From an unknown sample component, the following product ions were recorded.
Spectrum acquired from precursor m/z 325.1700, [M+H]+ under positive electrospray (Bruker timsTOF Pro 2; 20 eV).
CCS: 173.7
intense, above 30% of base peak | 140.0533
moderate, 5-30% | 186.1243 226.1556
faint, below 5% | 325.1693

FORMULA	C15H24N4O2S
NAME	1-(4-acetylpiperazin-1-yl)-2-{[2-(5-methyl-1,3-thiazol-2-yl)propan-2-yl]amino}ethan-1-one
SMILES	C(C)(C)(NCC(=O)N1CCN(C(C)=O)CC1)c1ncc(C)s1
